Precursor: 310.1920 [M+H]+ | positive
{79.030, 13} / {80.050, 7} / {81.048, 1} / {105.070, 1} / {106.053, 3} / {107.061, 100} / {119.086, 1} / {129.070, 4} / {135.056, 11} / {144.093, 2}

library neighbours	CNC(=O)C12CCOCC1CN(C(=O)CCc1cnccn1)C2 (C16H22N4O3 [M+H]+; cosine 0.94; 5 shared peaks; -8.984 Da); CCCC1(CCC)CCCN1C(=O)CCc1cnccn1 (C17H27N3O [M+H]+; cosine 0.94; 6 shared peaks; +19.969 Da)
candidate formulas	C11H25ClFN7 (+1.0 ppm), C19H23N3O (+2.0 ppm), C16H27N3OS (-8.9 ppm); 16 CHNOPSFCl formulas within 10 ppm
formula	C19H23N3O
fragments	135.056 C7H7N2O+, 107.061 C6H7N2+, 79.030 C4H3N2+
smiles	Cc1ccc(C)c(C2CCCN2C(=O)CCc2cnccn2)c1
instrument	Bruker timsTOF Pro 2
collision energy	60 eV
ccs	176.5
